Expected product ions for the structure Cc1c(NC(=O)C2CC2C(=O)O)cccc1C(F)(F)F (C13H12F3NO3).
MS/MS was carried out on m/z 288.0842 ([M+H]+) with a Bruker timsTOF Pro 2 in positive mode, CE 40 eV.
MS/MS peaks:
peak(145.0887, 20)(C10H11N+)  peak(159.0422, 100)(C8H6F3+)  peak(174.0532, 90)(C8H7F3N+)  peak(180.0634, 22)  peak(194.0780, 29)(C11H10F2N+)  peak(199.0612, 23)(C10H8F3N+)  peak(202.0484, 69)(C9H7F3NO+)  peak(227.0551, 34)(C11H8F3NO+).
